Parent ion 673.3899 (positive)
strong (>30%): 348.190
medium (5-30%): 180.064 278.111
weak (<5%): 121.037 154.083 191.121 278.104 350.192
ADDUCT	[2M+Na]+
FORMULA	C16H27N3O4
SMILES	CCC(CC)c1cc(CNC(=O)NCC2CCC(CO)O2)on1
NAME	1-{[(2R,5S)-5-(hydroxymethyl)oxolan-2-yl]methyl}-3-{[3-(pentan-3-yl)-1,2-oxazol-5-yl]methyl}urea
INSTRUMENT	Bruker timsTOF Pro 2
COLLISION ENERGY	stepped 20/40/60 eV
CCS	245.9
